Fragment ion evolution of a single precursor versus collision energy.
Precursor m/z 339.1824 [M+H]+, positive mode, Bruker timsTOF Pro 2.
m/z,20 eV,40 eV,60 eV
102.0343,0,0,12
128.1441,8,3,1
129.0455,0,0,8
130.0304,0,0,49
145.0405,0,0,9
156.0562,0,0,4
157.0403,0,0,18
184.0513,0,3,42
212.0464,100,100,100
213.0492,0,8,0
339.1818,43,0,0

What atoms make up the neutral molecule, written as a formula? C19H22N4O2
Inferred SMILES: CC1CCCC(C)N(C(=O)c2c[nH]n3c2nc(=O)c2ccccc23)C1
